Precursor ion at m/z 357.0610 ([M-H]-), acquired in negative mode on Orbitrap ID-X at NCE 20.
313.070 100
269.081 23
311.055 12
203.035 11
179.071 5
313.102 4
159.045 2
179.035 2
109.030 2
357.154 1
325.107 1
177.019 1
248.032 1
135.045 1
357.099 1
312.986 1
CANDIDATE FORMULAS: C10H15F5O8 (-1.2 ppm), C18H14O8 (-1.7 ppm), C8H18ClF3N4O4S (-1.8 ppm), C12H23O6PS2 (+2.5 ppm), C17H17F3OS2 (+2.7 ppm); 73 CHNOPSFCl formulas within 5 ppm
FORMULA: C18H14O8
FRAGMENTS: 313.070 C17H13O6-, 311.055 C17H11O6-, 269.081 C16H13O4-, 203.035 C11H7O4-, 179.071 C10H11O3-
